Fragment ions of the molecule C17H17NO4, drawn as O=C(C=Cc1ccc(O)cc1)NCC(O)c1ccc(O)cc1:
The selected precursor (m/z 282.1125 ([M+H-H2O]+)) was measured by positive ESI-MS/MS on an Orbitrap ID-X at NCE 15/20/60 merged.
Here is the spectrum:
147.0439 100
119.0489 56
91.0540 42
282.1130 19
65.0384 2
145.0647 2
